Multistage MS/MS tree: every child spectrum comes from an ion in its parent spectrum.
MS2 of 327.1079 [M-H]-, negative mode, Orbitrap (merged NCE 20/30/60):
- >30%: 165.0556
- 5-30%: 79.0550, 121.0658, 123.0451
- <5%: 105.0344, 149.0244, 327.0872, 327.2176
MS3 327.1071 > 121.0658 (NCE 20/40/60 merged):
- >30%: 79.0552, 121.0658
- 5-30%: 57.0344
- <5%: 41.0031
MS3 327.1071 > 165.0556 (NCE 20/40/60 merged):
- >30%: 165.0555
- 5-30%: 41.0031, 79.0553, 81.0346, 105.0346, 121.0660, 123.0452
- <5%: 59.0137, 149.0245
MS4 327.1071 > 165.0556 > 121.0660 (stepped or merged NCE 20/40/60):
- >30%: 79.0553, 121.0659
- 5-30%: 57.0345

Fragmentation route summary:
C15H19O8- -(C7H10O7)-> C8H9O-
C15H19O8- -(C6H10O5)-> C9H9O3- -(CO2)-> C8H9O-
formula: C15H20O8
smiles: c1c(OC2OC(CO)C(O)C(O)C2O)cc(O)c(C(C)=O)c1C
